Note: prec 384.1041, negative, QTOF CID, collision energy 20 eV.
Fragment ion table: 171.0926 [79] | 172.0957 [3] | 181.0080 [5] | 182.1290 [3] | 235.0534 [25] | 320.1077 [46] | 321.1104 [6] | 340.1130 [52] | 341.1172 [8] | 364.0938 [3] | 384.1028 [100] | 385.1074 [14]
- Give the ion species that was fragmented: [M-H]-
- Provide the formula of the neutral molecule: C16H20FN3O5S
- Proposed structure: CC(C)N1C(=O)NC2CN(S(=O)(=O)c3ccc(C(=O)O)cc3F)CCC21
